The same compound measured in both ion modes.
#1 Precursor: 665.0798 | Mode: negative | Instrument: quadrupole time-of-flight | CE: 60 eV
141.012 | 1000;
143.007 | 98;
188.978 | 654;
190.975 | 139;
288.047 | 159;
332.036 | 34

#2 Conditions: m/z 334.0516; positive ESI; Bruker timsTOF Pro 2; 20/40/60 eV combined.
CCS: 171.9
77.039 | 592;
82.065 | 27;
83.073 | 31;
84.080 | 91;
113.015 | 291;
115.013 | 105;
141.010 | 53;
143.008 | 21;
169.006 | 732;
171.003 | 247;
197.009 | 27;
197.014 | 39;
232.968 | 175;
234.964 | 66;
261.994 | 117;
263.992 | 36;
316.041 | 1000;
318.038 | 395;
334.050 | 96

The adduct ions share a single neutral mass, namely 333.0435 from 665.0798 as [2M-H]-, 333.0443 from 334.0516 as [M+H]+.
Q: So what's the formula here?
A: C13H16ClNO5S
Q: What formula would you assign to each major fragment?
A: from the [M+H]+ precursor, 316.041 C13H15ClNO4S+, 232.968 C8H6ClO4S+, 169.006 C8H6ClO2+, 113.015 C6H6Cl+, 77.039 C6H5+
Q: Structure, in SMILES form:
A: Cc1c(Cl)cc(S(=O)(=O)N2CCCC(O)C2)cc1C(=O)O
